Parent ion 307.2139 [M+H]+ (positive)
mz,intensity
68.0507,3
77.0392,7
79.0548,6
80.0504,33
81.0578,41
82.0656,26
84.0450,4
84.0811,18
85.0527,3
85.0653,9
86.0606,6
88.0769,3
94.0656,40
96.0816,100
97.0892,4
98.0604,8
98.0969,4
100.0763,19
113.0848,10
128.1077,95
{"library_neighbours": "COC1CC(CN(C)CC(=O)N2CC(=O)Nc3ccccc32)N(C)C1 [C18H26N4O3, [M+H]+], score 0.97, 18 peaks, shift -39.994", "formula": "C16H26N4O2", "precursor_ion": "C16H27N4O2+", "smiles": "COC1CC(CN(C)CC(=O)NCc2cccnc2)N(C)C1", "instrument": "Bruker timsTOF Pro 2", "collision_energy": "60 eV", "ccs": "170.8"}
